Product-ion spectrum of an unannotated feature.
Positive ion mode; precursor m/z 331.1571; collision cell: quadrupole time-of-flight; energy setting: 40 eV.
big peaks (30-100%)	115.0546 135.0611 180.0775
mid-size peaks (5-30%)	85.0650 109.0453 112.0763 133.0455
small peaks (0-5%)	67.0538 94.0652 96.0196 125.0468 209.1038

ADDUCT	[M+H]+
FORMULA	C17H19FN4O2
SMILES	CC1(Cn2cc(C(=O)N3CCC3c3ccccc3F)nn2)COC1
